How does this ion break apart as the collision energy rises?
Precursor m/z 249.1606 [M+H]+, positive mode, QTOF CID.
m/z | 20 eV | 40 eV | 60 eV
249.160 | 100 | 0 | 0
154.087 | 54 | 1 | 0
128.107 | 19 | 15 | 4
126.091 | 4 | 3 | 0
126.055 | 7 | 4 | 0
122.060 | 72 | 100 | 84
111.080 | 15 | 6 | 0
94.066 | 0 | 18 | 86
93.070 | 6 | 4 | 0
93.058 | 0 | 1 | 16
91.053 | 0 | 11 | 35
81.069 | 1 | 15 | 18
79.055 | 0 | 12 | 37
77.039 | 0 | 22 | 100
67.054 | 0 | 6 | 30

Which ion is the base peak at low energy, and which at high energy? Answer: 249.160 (C14H21N2O2+) and 77.039 (C6H5+), respectively.
- Base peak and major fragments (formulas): 154.087 C8H12NO2+; 128.107 C7H14NO+; 122.060 C7H8NO+; 111.080 C7H11O+; 94.066 C6H8N+; 93.058 C6H7N+; 91.053 C7H7+; 81.069 C6H9+
- Molecular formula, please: C14H20N2O2
- SMILES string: c1(C)cc(C)c(C(=O)N2CCC3(CCOC3)C2)[nH]1
